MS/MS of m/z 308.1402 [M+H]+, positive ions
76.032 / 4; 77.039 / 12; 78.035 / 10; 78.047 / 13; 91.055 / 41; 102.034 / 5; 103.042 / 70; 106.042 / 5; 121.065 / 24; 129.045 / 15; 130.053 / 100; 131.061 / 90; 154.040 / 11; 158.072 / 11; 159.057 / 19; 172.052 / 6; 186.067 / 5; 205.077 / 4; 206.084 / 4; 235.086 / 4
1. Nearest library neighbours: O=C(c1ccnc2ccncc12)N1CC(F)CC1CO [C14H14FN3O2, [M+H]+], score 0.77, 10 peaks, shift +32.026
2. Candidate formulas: C13H20F3N3S (-0.3 ppm), C11H22F4NO2P (+1.6 ppm), C18H17N3O2 (+2.8 ppm); 31 CHNOPSFCl formulas within 10 ppm
3. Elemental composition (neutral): C18H17N3O2
4. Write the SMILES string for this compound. COc1cccc(CN(C)C(=O)c2ccnc3ccncc23)c1
5. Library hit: N-[(3-methoxyphenyl)methyl]-N-methyl-1,6-naphthyridine-4-carboxamide
6. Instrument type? Bruker timsTOF Pro 2
7. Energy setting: 60 eV
8. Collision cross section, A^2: 166.2
